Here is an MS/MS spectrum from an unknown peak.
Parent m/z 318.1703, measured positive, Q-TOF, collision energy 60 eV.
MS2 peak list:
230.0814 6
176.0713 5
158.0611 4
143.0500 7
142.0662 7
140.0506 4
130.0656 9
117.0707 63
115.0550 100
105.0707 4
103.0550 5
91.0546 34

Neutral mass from [M+H]+: 318.1703 - 1.0073 = 317.1630 Da.
Taking C18H23NO4 from the 26 candidates at 10 ppm (+1.0 ppm error, RDBE 8).
Product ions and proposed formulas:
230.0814 C13H12NO3+, loss of C5H12O
143.0500 C10H7O+, loss of C8H17NO3
142.0662 C10H8N+, loss of C8H16O4
130.0656 C9H8N+, loss of C9H16O4
117.0707 C9H9+, loss of C9H15NO4
115.0550 C9H7+, loss of C9H17NO4
91.0546 C7H7+, loss of C11H17NO4; benzyl/tropylium
Each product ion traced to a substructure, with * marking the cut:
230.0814 *CC(*)C(=O)N1CCc2c(cccc2C(=O)O)C1
130.0656 *c1cccc2c1CCN(*)C2
Output: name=2-(2-ethyloxane-3-carbonyl)-1,2,3,4-tetrahydroisoquinoline-5-carboxylic acid; formula=C18H23NO4; smiles=CCC1OCCCC1C(=O)N1CCc2c(cccc2C(=O)O)C1
